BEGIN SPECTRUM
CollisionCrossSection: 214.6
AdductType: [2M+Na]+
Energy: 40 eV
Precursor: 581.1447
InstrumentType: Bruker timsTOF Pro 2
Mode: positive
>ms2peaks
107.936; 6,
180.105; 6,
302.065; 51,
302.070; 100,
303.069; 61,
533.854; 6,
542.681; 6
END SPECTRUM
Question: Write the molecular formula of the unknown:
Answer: C13H14ClN3O2
Question: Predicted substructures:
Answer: amide, alcohol, benzene ring, imidazole, aryl chloride
Question: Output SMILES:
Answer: Cn1c(CNC(=O)C2(O)CC2)nc2cc(Cl)ccc21
Question: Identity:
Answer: N-[(5-chloro-1-methyl-1H-1,3-benzodiazol-2-yl)methyl]-1-hydroxycyclopropane-1-carboxamide
